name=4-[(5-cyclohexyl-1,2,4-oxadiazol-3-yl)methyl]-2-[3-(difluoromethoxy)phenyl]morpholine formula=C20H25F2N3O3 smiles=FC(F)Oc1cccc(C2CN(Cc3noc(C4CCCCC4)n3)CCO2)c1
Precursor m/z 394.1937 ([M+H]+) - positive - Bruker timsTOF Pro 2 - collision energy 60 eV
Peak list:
<Mz>157.0462 212.0882 103.0545 121.0649 115.0552 183.0554 144.0807 129.0576 117.0699 130.0647 116.0492 127.0548 242.0990 143.0733 109.0447 145.0655</Mz>
<rel>100.0 85.0 60.7 58.0 48.7 45.5 42.1 39.8 37.2 35.6 35.2 31.0 29.2 29.1 27.8 23.5</rel>
<annotation>"C8H7F2O+" "C11H12F2NO+" "C8H7+" "C8H9O+" "" "" "C10H10N+" "C9H7N+" "C9H9+" "C9H8N+" "" "C10H7+" "C12H14F2NO2+" "C10H9N+" "C7H6F+" ""</annotation>
